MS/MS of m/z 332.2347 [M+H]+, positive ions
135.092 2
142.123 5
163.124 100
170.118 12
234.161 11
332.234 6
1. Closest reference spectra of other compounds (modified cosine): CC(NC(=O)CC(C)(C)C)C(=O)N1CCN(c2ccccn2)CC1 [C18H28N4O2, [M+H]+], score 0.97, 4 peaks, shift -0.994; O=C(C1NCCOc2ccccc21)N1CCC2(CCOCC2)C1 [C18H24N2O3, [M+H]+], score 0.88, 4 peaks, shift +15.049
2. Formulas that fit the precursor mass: C19H29N3O2 (+4.4 ppm), C9H27F2N9O2 (+5.6 ppm), C14H27F2N7 (-6.6 ppm), C14H29F4N3O (+8.3 ppm); 13 CHNOPSFCl formulas within 10 ppm
3. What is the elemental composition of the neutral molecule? C19H29N3O2
4. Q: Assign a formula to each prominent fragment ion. 234.161 C13H20N3O+; 170.118 C9H16NO2+; 163.124 C10H15N2+; 142.123 C8H16NO+
5. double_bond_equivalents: 7
6. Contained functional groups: amide; aniline nitrogen; benzene ring; pyrrolidine
7. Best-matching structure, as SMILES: CC(NC(=O)CC(C)(C)C)C(=O)N1CCC(Nc2ccccc2)C1
8. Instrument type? Bruker timsTOF Pro 2
9. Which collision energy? 20 eV
